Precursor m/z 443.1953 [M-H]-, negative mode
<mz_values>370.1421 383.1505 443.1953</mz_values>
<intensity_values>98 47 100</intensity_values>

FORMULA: C22H28N4O6
FRAGMENTS: 370.1421 C19H20N3O5-
CLASS: Anthraquinones
GROUPS: ketone, phenol, alcohol, secondary amine, aniline nitrogen, benzene ring
NAME: mitoxantrone
SMILES: O=C1c2c(O)ccc(O)c2C(=O)c2c(NCCNCCO)ccc(NCCNCCO)c21
INSTRUMENT: Orbitrap ID-X
COLLISION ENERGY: NCE 20%
